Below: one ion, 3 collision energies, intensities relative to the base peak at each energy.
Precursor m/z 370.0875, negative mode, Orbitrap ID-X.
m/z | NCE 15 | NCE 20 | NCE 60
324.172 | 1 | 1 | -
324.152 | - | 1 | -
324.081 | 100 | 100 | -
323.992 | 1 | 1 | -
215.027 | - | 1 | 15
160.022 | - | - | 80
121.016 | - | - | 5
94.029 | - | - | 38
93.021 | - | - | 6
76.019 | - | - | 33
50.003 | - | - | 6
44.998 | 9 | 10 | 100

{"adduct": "[M+HCOO]-", "fragments": "324.081 C17H14N3O2S-, 215.027 C11H7N2OS-, 160.022 C9H6NS-, 94.029 C5H4NO-, 76.019 C5H2N-", "formula": "C17H15N3O2S", "smiles": "COc1ccc(C(=O)NCc2ccnc(-c3cccs3)c2)cn1"}
